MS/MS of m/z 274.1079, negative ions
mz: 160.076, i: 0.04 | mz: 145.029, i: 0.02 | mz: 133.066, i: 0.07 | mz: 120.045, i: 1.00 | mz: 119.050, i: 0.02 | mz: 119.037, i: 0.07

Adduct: [M-H]-
Formula: C15H17NO4
Class: Benzoyl derivatives
Smiles: CC(O)C=CC1OC(=O)CC1Nc1ccc(C=O)cc1
Name: Obscurolide A2
Instrument: Orbitrap ID-X
Collision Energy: 60% (normalized)
